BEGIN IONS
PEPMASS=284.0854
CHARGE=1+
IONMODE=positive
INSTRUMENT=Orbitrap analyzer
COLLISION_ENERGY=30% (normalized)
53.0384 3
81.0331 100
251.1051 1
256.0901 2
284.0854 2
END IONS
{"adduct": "[M+H]+", "candidate_formulas": "C15H13N3OS (+0.7 ppm), C10H16F2NO4P (-1.3 ppm), C12H14FN3O2S (-3.4 ppm), C10H8F3N7 (-4.3 ppm), C12H11F2N3O3 (+4.5 ppm); 13 CHNOPSFCl formulas within 5 ppm", "formula": "C15H13N3OS", "fragments": "81.0331 C5H5O+", "groups": "thioether, pyridine, furan, pyrimidine", "smiles": "Cc1cc(SCc2ccco2)nc(-c2ccccn2)n1"}
